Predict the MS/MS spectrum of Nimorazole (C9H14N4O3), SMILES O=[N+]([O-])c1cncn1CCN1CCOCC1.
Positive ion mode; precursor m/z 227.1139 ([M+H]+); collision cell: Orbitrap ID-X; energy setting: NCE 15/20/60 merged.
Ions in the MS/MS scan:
114.0910 100 C6H12NO+
70.0652 19 C4H8N+
42.0339 11 C2H4N+
84.0809 5 C5H10N+
227.1136 3 C9H15N4O3+
100.0757 3 C5H10NO+
